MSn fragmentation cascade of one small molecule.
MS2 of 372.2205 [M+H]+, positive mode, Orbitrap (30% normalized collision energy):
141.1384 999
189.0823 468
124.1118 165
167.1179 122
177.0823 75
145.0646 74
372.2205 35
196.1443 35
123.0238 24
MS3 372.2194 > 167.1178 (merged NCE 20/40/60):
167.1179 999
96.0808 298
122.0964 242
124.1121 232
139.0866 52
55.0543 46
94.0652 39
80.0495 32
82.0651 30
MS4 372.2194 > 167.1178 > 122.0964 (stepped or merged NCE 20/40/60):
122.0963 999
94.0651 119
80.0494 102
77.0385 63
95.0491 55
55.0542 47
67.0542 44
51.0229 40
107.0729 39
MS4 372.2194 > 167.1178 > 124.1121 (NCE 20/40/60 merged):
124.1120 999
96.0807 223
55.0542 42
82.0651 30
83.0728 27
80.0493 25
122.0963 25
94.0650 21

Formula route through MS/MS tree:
C20H27FN5O+ -(C11H12FN3)-> C9H15N2O+ -(CH3NO)-> C8H12N+
C20H27FN5O+ -(C11H12FN3)-> C9H15N2O+ -(CHNO)-> C8H14N+
Molecular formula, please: C20H26FN5O. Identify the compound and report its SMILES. Cc1nn(-c2ccc(F)cc2)cc1CNC(=O)NC1CCN2CCCCC12.
